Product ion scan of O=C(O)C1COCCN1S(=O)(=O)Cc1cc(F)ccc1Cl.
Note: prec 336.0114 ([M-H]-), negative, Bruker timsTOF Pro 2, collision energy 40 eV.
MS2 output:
# DOMINANT (> 30 %)
130.0512 [C5H8NO3-]	143.0070 [C7H5ClF-]
# INTERMEDIATE (5–30 %)
141.9991	205.9615 [C7H4ClFO2S-]
# MINOR (≤ 5 %)
247.9948	256.0532
